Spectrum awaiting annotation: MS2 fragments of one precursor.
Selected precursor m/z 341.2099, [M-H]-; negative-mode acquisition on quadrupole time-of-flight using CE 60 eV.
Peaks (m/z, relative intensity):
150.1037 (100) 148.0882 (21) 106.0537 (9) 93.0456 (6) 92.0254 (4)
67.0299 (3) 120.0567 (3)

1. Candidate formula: C18H26N6O
2. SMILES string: O=C(NCc1ccn(C2CCCC2)n1)N1CCCCC1c1ncc[nH]1
